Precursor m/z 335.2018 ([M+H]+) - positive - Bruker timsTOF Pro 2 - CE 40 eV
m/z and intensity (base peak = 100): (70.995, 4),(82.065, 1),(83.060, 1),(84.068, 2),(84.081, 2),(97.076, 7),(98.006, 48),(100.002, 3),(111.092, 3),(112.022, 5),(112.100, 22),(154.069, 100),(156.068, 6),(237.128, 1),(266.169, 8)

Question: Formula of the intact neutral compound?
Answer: C16H26N6S
Question: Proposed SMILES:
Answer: CC(C)(C)c1nc(CN2CCN(CCn3cncn3)CC2)cs1
Question: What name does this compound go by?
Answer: 1-[(2-tert-butyl-1,3-thiazol-4-yl)methyl]-4-[2-(1H-1,2,4-triazol-1-yl)ethyl]piperazine
